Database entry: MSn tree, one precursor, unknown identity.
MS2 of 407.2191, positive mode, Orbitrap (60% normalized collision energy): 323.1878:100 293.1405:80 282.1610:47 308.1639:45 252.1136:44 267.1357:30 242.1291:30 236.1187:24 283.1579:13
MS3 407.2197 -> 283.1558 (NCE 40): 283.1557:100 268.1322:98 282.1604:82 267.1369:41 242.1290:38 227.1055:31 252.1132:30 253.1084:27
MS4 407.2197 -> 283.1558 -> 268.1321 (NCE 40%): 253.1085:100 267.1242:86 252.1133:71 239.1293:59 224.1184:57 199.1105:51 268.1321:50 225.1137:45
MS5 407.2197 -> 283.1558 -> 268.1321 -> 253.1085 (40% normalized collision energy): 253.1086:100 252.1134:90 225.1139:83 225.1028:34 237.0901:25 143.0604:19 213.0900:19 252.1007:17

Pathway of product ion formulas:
C22H27N6O2+ -(C6H8N2O)-> C16H19N4O+ -(CH3)-> C15H16N4O+ -(CH3)-> C14H13N4O+
Adduct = [M+H]+
Formula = C22H26N6O2
Class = Organoheterocyclic compounds / Azoles
Smiles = CCC(Nc1cc(C)nc2c(-c3ccc(OC)cc3C)c(C)nn12)c1nc(C)no1
Name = Verucerfont
